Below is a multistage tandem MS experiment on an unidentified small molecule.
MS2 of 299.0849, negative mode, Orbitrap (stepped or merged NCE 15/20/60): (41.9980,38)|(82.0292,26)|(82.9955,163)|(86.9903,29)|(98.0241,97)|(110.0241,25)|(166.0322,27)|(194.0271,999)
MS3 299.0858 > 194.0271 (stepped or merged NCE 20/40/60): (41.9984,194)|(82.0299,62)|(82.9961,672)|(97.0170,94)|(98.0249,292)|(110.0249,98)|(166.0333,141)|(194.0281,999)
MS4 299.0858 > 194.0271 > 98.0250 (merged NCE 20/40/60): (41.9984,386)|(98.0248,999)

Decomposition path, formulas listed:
C16H15N2O2S- -(C7H7N)-> C9H8NO2S- -(C5H4S)-> C4H4NO2-
Which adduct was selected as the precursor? [M-H]-. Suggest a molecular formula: C16H16N2O2S. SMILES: O=C(NCc1cccs1)C1CC(=O)N(c2ccccc2)C1.
